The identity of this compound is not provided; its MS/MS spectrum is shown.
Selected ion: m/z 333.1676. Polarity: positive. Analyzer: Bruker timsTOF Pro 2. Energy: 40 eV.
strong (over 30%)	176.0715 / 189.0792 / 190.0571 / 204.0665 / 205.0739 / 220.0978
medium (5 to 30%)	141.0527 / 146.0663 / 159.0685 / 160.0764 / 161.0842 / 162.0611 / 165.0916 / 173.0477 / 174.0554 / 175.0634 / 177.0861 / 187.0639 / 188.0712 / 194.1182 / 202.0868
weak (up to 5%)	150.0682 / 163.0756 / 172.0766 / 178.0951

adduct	[M+H]+
neutral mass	332.1597
precursor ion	C15H21N6O3+
fragments	220.0978 C12H14NO3+, 204.0665 C11H10NO3+, 176.0715 C10H10NO2+
formula	C15H20N6O3
rdbe	9
groups	methoxy, urea, benzene ring
smiles	COc1cc2c(cc1OC)CN(C(=O)NCc1nnn(C)n1)CC2
name	6,7-dimethoxy-N-[(2-methyl-2H-1,2,3,4-tetrazol-5-yl)methyl]-1,2,3,4-tetrahydroisoquinoline-2-carboxamide
